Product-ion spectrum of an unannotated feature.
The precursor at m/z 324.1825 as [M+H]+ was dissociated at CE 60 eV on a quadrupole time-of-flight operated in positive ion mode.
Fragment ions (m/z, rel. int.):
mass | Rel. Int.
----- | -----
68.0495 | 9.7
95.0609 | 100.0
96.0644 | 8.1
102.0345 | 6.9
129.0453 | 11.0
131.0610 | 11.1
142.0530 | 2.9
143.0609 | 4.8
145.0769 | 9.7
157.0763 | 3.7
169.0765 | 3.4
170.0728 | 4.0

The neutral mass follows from [M+H]+ as 324.1825 - 1.0073 = 323.1752 Da.
Mass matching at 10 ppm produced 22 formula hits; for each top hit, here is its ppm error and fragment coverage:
C15H22FN5O2 -1.6 ppm, 93%
C18H21N5O +1.9 ppm, 95%
C16H26N3O2P -3.2 ppm, 91%
C17H26ClN3O -3.8 ppm, 78%
C15H25N5OS -8.5 ppm, 91%
Assigned: C18H21N5O; ppm error +1.9; rings + double bonds 11.
Fragment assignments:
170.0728 C10H8N3+, loss of C8H14N2O
157.0763 C10H9N2+, loss of C8H13N3O
145.0769 C9H9N2+, loss of C9H13N3O
143.0609 C9H7N2+, loss of C9H15N3O
131.0610 C8H7N2+, loss of C10H15N3O
129.0453 C8H5N2+, loss of C10H17N3O
102.0345 C7H4N+, loss of C11H18N4O
95.0609 C5H7N2+, loss of C13H15N3O
68.0495 C4H6N+, loss of C14H16N4O
Cleavage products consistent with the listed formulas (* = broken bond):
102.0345 *c1ccc(C#N)cc1
95.0609 *Cn1cc(C)cn1
Our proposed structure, n1(CC(=O)N2CCCN(c3ccc(C#N)cc3)CC2)cc(C)cn1, matches the formula C18H21N5O.
